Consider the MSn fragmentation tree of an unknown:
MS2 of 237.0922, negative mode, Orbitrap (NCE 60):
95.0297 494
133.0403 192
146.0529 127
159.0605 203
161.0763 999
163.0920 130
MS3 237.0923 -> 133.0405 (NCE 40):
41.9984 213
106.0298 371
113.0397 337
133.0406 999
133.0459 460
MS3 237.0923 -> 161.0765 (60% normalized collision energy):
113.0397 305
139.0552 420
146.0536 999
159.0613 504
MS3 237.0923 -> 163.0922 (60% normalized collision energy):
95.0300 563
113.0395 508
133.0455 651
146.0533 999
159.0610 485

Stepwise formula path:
C13H14FO3- -(C2H4O3)-> C11H10F-
C13H14FO3- -(C2H2O3)-> C11H12F-
adduct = [M-H]-
formula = C13H15FO3
smiles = O=C(O)C1(Cc2ccc(F)cc2)CCOCC1
